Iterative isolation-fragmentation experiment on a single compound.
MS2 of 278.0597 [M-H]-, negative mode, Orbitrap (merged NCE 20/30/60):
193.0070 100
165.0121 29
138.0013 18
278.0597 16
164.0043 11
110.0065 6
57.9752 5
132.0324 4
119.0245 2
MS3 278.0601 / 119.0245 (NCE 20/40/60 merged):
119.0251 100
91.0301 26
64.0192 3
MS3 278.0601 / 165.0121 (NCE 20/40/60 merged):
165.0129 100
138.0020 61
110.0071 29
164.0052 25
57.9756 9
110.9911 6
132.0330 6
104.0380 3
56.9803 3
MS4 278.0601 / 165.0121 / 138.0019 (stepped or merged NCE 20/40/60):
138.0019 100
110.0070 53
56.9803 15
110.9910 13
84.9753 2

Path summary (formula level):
C12H12N3O3S-, minus C5H7NO2 gives C7H5N2OS-, minus CHN gives C6H4NOS-
What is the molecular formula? C12H13N3O3S. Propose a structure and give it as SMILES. O=C(Nc1nc2cc3c(cc2s1)OCO3)NC(C)C.
